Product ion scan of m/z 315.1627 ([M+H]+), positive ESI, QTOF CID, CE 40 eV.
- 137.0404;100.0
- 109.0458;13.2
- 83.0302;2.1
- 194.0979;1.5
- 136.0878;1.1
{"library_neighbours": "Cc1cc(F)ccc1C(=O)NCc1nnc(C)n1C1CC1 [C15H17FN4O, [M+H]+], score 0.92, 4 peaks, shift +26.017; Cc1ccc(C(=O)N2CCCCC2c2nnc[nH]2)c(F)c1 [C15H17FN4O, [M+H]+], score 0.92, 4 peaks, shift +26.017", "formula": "C17H19FN4O", "diagnostic_ions": "109.0458 = fluorobenzyl", "groups": "amide, benzene ring, pyrimidine, aryl fluoride", "smiles": "C1CN(c2ncccn2)CCCN1C(=O)c1cc(C)ccc1F", "name": "1-(2-fluoro-5-methylbenzoyl)-4-(pyrimidin-2-yl)-1,4-diazepane"}
